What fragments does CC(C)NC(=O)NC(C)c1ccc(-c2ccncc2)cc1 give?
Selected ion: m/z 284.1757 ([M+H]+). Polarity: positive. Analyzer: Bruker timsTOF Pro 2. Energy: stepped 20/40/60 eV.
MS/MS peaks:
+++ [30-100%]: 155.074 182.095 225.103 284.176
++ [5-30%]: 154.066 181.077 184.099 199.123
+ [0-5%]: 167.074 210.080
CCS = 182.0
